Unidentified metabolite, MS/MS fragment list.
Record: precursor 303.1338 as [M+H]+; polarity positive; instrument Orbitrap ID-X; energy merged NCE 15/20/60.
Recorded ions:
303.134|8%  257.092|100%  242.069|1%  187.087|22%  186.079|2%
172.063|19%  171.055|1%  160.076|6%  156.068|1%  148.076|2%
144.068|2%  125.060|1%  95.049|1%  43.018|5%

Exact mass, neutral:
302.1267
Give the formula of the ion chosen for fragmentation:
C16H19N2O4+
Provide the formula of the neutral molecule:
C16H18N2O4
Ring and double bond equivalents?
9
Key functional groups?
ester; ketone; methoxy; benzene ring; pyrazole
Best-matching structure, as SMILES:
CCOC(=O)c1nn(-c2cccc(OC)c2)c(C)c1C(C)=O
